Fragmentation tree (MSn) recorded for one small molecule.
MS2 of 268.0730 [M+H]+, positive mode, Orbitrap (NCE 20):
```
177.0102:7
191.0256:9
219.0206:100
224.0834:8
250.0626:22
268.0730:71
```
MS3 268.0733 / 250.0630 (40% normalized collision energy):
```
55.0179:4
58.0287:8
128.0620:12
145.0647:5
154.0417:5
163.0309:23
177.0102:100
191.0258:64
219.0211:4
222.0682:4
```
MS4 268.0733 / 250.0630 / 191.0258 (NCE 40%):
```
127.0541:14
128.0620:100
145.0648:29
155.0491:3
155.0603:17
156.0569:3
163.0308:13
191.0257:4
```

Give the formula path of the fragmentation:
C13H15ClNO3+, minus H2O gives C13H13ClNO2+, minus C2H5NO gives C11H8ClO+
What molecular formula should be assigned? C13H14ClNO3. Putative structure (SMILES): CN1C(=O)CCC(C(=O)O)C1c1cccc(Cl)c1. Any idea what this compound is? 2-(3-chlorophenyl)-1-methyl-6-oxopiperidine-3-carboxylic acid.
